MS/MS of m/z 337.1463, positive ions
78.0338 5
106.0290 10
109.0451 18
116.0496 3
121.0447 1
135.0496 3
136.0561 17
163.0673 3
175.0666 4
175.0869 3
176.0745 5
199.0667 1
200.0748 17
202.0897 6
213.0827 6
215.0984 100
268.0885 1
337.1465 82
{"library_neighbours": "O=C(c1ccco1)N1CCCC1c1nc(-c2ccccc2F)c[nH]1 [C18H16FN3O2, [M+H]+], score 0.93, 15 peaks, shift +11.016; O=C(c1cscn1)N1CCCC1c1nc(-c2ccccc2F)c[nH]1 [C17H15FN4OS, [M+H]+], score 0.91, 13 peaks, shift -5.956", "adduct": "[M+H]+", "neutral_mass": "336.1386", "formula": "C19H17FN4O", "groups": "amide, benzene ring, pyridine, pyrrolidine, imidazole, aryl fluoride", "smiles": "O=C(c1ccncc1)N1CCCC1c1nc(-c2ccccc2F)c[nH]1", "name": "4-{2-[4-(2-fluorophenyl)-1H-imidazol-2-yl]pyrrolidine-1-carbonyl}pyridine", "instrument": "Bruker timsTOF Pro 2", "collision_energy": "20/40/60 eV combined", "ccs": "182.0"}
